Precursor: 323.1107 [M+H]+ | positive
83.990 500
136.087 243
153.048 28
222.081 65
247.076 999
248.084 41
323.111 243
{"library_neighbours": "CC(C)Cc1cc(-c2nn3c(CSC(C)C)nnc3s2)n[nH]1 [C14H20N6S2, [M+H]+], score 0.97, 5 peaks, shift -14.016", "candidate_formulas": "C13H18N6S2 (0.0 ppm), C7H17F3N6O3S (-0.2 ppm), C9H15FN6O6 (-0.9 ppm), C20H18O2S (+2.1 ppm); 31 CHNOPSFCl formulas within 5 ppm", "formula": "C13H18N6S2", "precursor_ion": "C13H19N6S2+", "fragments": "248.084 C10H12N6S+; 247.076 C10H11N6S+", "rdbe": "8", "smiles": "CCCSCc1nnc2sc(-c3cc(C(C)C)[nH]n3)nn12", "instrument": "Orbitrap ID-X", "collision_energy": "NCE 30"}
